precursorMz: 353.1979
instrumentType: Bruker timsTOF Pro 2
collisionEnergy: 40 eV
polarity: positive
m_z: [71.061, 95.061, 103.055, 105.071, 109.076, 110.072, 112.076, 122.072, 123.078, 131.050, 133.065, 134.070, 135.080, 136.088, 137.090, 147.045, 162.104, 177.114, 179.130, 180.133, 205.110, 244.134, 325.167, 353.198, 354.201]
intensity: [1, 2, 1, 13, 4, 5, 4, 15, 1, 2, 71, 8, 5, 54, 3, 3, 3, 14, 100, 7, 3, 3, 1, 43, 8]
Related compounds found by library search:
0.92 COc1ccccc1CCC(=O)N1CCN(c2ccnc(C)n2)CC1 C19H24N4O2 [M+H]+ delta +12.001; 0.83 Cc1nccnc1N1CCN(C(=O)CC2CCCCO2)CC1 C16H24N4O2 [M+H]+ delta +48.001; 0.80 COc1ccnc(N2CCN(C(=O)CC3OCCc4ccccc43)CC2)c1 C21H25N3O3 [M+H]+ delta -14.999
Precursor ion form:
[M+H]+
Neutral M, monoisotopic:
352.1899
Formula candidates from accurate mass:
C11H26FN8O2P (+1.7 ppm), C20H24N4O2 (+2.0 ppm), C16H29FO7 (+2.5 ppm), C17H30F2O3S (+6.4 ppm); 40 CHNOPSFCl formulas within 10 ppm
Formula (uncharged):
C20H24N4O2
Which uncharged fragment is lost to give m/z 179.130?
C11H10O2
Please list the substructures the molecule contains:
amide; benzene ring; piperazine; pyrimidine
SMILES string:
Cc1nccc(N2CCN(C(=O)CC3CCOc4ccccc43)CC2)n1
